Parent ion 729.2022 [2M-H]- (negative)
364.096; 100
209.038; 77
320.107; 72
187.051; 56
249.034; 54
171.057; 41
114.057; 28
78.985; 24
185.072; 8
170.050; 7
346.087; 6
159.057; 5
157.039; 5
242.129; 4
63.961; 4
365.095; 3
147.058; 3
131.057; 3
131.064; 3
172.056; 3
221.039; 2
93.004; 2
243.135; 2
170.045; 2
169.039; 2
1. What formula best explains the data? C16H19N3O5S
2. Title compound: 1-{2-[2-(methanesulfonylmethyl)-1H-1,3-benzodiazol-1-yl]acetyl}pyrrolidine-2-carboxylic acid
3. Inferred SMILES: CS(=O)(=O)Cc1nc2ccccc2n1CC(=O)N1CCCC1C(=O)O
4. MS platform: Bruker timsTOF Pro 2
5. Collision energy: 60 eV
6. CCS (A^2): 253.7
